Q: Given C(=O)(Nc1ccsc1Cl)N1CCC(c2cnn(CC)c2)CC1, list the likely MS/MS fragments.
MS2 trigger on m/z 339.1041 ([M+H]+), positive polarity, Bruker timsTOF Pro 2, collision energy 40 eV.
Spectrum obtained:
tall, 30-100% at m/z 109.077; 163.124; 178.098.
medium, 5-30% at m/z 81.046; 84.082; 97.077; 108.081; 121.077; 135.092; 149.108; 161.108; 177.103; 178.135; 180.150; 206.130.
short, 0-5% at m/z 123.092.
CCS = 168.9
